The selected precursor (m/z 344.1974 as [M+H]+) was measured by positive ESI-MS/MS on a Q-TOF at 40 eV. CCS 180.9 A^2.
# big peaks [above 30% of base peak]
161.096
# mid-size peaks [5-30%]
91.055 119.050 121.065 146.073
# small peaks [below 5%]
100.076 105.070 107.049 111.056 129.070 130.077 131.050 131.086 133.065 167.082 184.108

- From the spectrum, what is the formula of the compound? C19H25N3O3
- Substructures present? methoxy, secondary amine, benzene ring
- Inferred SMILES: c1cc(OC)cc2c1CCC(NCC1CCC(c3nc(C)no3)O1)C2
